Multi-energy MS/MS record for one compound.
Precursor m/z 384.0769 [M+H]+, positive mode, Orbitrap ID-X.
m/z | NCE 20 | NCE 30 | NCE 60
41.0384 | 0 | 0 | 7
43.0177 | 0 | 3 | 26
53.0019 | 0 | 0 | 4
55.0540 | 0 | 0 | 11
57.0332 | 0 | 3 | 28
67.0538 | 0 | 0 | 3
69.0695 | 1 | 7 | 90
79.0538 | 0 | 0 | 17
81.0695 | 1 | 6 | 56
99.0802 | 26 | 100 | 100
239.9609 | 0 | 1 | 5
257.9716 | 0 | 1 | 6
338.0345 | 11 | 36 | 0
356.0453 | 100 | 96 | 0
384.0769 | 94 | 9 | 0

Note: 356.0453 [C16H16Cl2NO4+] is the top peak at low CE, replaced by 99.0802 [C6H11O+] once the energy is high.
Q: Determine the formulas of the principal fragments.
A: 356.0453 C16H16Cl2NO4+, 338.0345 C16H14Cl2NO3+, 99.0802 C6H11O+, 81.0695 C6H9+, 79.0538 C6H7+, 69.0695 C5H9+, 57.0332 C3H5O+, 55.0540 C4H7+
Q: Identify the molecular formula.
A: C18H19Cl2NO4
Q: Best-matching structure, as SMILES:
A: CCOC(=O)c1cn(CC2CCOCC2)c2cc(Cl)cc(Cl)c2c1=O
Q: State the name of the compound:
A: ethyl 5,7-dichloro-1-[(oxan-4-yl)methyl]-4-oxo-1,4-dihydroquinoline-3-carboxylate
